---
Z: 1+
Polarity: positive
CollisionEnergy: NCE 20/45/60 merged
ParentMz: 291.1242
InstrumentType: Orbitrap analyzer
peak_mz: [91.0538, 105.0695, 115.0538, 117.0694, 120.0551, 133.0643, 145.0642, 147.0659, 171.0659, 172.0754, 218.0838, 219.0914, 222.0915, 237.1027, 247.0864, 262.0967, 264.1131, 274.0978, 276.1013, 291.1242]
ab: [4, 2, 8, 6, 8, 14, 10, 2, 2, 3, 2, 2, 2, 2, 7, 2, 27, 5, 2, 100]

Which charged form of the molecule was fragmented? [M+H-H2O]+
Write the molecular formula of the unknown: C17H16N4O2
In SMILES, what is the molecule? OC(CNc1ncnc2ncccc12)c1ccc2c(c1)CCO2
